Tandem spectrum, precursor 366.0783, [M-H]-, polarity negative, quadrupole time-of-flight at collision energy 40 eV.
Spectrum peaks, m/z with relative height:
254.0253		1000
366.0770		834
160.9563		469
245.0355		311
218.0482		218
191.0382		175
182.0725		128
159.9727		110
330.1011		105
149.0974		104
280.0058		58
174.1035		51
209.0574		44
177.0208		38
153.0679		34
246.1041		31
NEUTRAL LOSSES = ClH (hydrogen chloride) to 330.1011
FORMULA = C17H19Cl2N3O2
RDBE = 9
SMILES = C1CC(C(=O)Nc2c(C)c(C)nn2-c2ccc(Cl)c(Cl)c2)CCO1
